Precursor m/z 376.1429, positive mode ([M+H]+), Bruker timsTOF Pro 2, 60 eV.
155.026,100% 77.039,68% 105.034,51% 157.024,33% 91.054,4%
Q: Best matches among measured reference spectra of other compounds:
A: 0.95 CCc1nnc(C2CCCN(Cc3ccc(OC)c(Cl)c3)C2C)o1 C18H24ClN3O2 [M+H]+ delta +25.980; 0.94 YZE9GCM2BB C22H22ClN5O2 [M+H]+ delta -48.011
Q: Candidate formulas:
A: C20H17F4N3 (-0.6 ppm), C19H22ClN3O3 (+1.7 ppm), C15H28Cl2FNO4 (-6.2 ppm), C16H24Cl2FN5 (-9.7 ppm); 98 CHNOPSFCl formulas within 10 ppm
Q: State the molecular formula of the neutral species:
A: C19H22ClN3O3
Q: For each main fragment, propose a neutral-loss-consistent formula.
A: 155.026 C8H8ClO+, 105.034 C7H5O+, 91.054 C7H7+, 77.039 C6H5+
Q: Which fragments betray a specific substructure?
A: 91.054 = benzyl/tropylium; 77.039 = phenyl
Q: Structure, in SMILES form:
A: COc1ccc(CN(C)CC(=O)Nc2ccc(NC(C)=O)cc2)cc1Cl
